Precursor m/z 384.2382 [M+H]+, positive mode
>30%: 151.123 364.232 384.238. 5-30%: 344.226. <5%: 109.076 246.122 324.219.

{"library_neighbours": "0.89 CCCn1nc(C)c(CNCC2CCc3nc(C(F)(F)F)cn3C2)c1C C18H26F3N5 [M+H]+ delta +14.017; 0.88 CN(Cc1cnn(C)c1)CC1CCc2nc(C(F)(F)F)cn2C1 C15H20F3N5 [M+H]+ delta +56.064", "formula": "C19H28F3N5", "fragments": "364.232 C19H28F2N5+; 344.226 C19H27FN5+; 151.123 C9H15N2+", "smiles": "CCCn1nc(C)c(CN(C)CC2CCc3nc(C(F)(F)F)cn3C2)c1C", "instrument": "Bruker timsTOF Pro 2", "collision_energy": "20 eV", "ccs": "176.9"}
